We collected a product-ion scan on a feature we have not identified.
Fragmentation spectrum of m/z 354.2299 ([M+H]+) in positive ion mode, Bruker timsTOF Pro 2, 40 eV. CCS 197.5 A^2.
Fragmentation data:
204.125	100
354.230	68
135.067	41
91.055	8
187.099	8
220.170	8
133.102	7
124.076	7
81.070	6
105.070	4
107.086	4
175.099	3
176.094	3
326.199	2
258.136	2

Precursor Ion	C20H28N5O+
Formula	C20H27N5O
Rdbe	10
Groups	amide; aniline nitrogen; pyrrolidine; imidazole
Smiles	O=C(C1CC1C1CCCCC1)N1CCC(Nc2ccc3nccn3n2)C1
